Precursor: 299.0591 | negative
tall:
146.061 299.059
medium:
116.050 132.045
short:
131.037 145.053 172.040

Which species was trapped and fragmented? [M-H]-
Elemental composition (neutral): C16H13ClN2O2
Elemental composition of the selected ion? C16H12ClN2O2-
Can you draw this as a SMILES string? Cc1cccc2c(CC(=O)Nc3ccc(Cl)cc3)noc12
Instrument: Orbitrap ID-X
Collision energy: stepped or merged NCE 20/45/60
